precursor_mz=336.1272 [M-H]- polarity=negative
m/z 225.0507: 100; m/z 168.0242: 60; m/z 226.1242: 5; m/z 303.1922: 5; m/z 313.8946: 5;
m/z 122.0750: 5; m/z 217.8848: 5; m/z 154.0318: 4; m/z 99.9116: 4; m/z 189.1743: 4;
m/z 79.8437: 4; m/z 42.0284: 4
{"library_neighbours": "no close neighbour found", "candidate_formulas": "C15H17F2N5O2 (-1.6 ppm), C15H22F3NO2S (+6.4 ppm), C14H22ClF2N3O2 (-7.1 ppm); 51 CHNOPSFCl formulas within 10 ppm", "formula": "C15H17F2N5O2", "rdbe": "9", "smiles": "CNC(=O)C(NC(=O)Nc1cc(C)nn1C)c1ccc(F)c(F)c1", "instrument": "Bruker timsTOF Pro 2", "collision_energy": "20/40/60 eV combined", "ccs": "202.8"}
